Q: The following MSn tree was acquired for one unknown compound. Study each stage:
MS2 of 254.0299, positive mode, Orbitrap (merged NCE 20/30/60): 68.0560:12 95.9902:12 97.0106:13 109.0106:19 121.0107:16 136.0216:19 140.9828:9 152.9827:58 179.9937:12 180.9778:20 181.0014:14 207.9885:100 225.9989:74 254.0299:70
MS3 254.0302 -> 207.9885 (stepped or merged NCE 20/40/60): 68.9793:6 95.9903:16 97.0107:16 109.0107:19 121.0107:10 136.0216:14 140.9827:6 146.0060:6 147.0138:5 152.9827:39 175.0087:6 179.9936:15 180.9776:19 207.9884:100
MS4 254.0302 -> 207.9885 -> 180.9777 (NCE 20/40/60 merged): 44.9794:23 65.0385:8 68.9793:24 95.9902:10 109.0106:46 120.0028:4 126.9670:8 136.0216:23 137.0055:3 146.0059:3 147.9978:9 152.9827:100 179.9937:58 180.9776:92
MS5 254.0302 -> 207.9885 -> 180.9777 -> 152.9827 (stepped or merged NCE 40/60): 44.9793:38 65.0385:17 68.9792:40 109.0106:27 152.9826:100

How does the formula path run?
C11H12NO2S2+ -(C2H6O)-> C9H6NOS2+ -(CHN)-> C8H5OS2+ -(CO)-> C7H5S2+
adduct: [M+H]+
formula: C11H11NO2S2
smiles: CCOC(=O)c1c(-c2cccs2)csc1N
